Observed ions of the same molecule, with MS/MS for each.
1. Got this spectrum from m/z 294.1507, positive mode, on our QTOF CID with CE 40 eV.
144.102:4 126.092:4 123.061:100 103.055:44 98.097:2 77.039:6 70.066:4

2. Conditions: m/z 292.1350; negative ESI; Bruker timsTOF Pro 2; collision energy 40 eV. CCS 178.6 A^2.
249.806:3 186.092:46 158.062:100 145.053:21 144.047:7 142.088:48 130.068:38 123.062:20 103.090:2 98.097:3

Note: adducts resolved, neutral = 293.1434 from 294.1507 as [M+H]+; 293.1423 from 292.1350 as [M-H]-.
State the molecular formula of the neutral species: C16H20FNO3. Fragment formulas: from the [M+H]+ precursor, 126.092 C7H12NO+; 123.061 C8H8F+; 103.055 C8H7+; 77.039 C6H5+; 70.066 C4H8N+. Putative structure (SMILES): CC(CN(C(=O)C(C)c1ccccc1F)C1CC1)C(=O)O. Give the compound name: 3-[N-cyclopropyl-2-(2-fluorophenyl)propanamido]-2-methylpropanoic acid.
